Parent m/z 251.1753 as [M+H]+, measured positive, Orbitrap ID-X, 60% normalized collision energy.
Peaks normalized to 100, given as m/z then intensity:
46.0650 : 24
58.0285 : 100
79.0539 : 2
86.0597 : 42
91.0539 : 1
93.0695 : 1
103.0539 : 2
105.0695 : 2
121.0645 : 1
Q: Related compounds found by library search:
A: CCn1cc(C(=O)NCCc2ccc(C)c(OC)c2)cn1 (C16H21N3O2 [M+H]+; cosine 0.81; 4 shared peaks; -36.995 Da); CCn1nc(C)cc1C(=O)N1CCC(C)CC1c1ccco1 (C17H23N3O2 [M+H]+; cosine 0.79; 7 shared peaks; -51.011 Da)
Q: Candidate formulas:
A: C14H22N2O2 (-0.4 ppm), C9H23ClN6 (+3.0 ppm), C11H23FN2O3 (-5.0 ppm); 4 CHNOPSFCl formulas within 5 ppm
Q: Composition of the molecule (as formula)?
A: C14H22N2O2
Q: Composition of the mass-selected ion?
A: C14H23N2O2+
Q: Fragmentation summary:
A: 86.0597 C4H8NO+; 58.0285 C2H4NO+; 46.0650 C2H8N+
Q: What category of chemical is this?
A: Benzene and substituted derivatives / Phenoxy compounds
Q: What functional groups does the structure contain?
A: tertiary amine; carbamate; benzene ring
Q: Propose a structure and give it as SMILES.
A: CCN(C)C(=O)Oc1cccc(C(C)N(C)C)c1
Q: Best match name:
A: rivastigmine
